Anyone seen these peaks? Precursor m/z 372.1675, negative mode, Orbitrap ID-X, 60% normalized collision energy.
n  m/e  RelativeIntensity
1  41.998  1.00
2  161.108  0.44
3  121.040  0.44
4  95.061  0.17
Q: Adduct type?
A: [M+HCOO]-
Q: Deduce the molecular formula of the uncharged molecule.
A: C17H21N5O2
Q: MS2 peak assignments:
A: 161.108 C10H13N2-; 121.040 C6H5N2O-; 41.998 CNO-
Q: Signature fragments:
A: 41.998 = cyanate
Q: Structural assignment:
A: Cn1nccc1C12CCC(C1)C2C(=O)NCCc1cnc(=O)[nH]c1
